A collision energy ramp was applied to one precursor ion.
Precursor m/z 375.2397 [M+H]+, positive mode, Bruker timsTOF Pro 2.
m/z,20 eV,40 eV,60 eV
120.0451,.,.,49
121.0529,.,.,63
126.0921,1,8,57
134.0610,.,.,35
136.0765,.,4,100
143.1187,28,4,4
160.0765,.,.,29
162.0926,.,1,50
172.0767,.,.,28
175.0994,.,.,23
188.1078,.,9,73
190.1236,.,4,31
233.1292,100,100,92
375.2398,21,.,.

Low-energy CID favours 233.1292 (C13H17N2O2+), whereas high-energy CID favours 136.0765 (C8H10NO+).
- Dominant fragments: 233.1292 C13H17N2O2+; 190.1236 C12H16NO+; 188.1078 C12H14NO+; 172.0767 C11H10NO+; 162.0926 C10H12NO+; 160.0765 C10H10NO+; 143.1187 C7H15N2O+; 136.0765 C8H10NO+
- Molecular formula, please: C20H30N4O3
- Elucidated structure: COc1ccccc1N1CCC(CNC(=O)N2CCCC(CC(N)=O)C2)C1
- Can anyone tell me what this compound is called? 3-(carbamoylmethyl)-N-{[1-(2-methoxyphenyl)pyrrolidin-3-yl]methyl}piperidine-1-carboxamide
